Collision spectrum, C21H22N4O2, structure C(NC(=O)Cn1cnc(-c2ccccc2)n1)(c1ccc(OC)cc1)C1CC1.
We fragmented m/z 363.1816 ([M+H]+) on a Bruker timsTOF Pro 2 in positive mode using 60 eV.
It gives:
major, > 30 %:
91.0548 [C7H7+], 121.0654 [C8H9O+], 128.0626 [C10H8+], 131.0497 [C9H7O+], 146.0729 [C8H8N3+]
moderate, 5–30 %:
103.0549 [C8H7+], 105.0707 [C8H9+], 129.0702 [C10H9+]
